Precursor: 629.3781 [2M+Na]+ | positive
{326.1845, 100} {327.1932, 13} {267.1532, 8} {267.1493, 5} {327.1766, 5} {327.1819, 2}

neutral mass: 303.1947
formula: C17H25N3O2
fragments: 326.1845 C17H25N3NaO2+; 267.1493 C17H19N2O+
smiles: CC(C)(CC(N)=O)NCC(=O)NC(c1ccccc1)C1CC1
instrument: Bruker timsTOF Pro 2
collision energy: 40 eV
ccs: 248.8
